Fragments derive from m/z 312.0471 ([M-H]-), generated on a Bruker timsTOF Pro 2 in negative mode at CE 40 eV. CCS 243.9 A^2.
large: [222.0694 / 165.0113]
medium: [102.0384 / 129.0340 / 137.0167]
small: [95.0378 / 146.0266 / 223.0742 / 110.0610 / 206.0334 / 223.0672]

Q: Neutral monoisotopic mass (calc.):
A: 313.0539
Q: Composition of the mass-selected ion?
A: C14H15ClNO3S-
Q: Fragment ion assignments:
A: 222.0694 C12H13ClNO-; 165.0113 C9H6ClO-; 137.0167 C8H6Cl-; 129.0340 C9H5O-; 102.0384 C4H8NS-
Q: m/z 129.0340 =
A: C9H5O-
Q: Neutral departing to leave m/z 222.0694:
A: C2H2O2S
Q: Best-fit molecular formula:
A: C14H16ClNO3S
Q: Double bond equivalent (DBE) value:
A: 7
Q: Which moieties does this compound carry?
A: carboxylic acid, amide, thioether, benzene ring, aryl chloride
Q: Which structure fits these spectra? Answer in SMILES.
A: O=C(CCc1ccccc1Cl)NC1(C(=O)O)CCSC1
